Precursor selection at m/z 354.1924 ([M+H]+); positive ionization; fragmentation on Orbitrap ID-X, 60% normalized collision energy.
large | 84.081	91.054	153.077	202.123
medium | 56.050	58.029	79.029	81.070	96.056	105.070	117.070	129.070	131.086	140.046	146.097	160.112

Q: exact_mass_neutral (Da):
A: 353.1852
Q: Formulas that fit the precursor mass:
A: C19H23N5O2 (-0.1 ppm), C16H27ClF3N3 (+1.6 ppm), C13H29Cl2N7 (-2.9 ppm); 17 CHNOPSFCl formulas within 5 ppm
Q: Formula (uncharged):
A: C19H23N5O2
Q: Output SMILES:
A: CNC(=O)c1ccc(NC(=O)N2CCCC2(C)Cc2ccccc2)nn1
